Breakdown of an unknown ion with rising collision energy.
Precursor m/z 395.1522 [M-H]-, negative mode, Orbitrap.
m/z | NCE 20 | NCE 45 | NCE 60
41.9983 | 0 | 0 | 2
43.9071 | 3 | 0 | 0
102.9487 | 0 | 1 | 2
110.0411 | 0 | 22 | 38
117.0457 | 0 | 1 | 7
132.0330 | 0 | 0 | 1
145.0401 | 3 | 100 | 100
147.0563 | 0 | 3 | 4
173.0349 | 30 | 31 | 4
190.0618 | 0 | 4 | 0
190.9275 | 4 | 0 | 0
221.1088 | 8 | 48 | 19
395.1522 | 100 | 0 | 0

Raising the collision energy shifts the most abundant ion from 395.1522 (C21H20FN4O3-) to 145.0401 (C8H5N2O-).
Determine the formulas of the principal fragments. 173.0349 C9H5N2O2-; 145.0401 C8H5N2O-; 110.0411 C6H5FN-. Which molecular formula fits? C21H21FN4O3. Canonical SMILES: c1c(F)cccc1NC(=O)C1CCN(C(=O)Cn2c(=O)[nH]c3ccccc32)CC1.
